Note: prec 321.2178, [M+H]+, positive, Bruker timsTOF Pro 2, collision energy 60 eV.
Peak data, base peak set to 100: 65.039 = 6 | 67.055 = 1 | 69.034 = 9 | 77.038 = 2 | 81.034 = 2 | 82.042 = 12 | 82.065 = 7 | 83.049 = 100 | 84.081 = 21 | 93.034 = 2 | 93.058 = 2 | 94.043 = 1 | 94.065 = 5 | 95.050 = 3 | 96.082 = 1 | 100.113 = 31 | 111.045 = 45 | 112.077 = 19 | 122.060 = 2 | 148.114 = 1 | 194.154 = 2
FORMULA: C18H28N2O3
SMILES: O=C(C1CCN(Cc2ccc(CO)o2)CC1)N1CCCCCC1
